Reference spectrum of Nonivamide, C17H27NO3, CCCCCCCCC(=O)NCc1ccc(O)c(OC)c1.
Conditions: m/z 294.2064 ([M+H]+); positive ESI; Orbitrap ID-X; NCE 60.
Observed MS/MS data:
57.070 3 C4H9+
66.046 2 C5H6+
79.054 3 C6H7+
81.070 2 C6H9+
91.054 3 C7H7+
94.042 21 C6H6O+
122.037 43 C7H6O2+
137.060 100 C8H9O2+
